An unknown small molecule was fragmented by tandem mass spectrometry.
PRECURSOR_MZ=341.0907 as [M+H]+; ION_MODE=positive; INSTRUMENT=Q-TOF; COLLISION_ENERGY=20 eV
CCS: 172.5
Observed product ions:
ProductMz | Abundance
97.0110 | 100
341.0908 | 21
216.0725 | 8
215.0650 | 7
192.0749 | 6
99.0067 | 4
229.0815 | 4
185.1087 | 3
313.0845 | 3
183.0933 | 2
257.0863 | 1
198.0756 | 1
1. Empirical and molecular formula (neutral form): C14H17FN4OS2
2. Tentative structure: CN(CC1CC(F)CN1Cc1cccs1)C(=O)c1cnns1
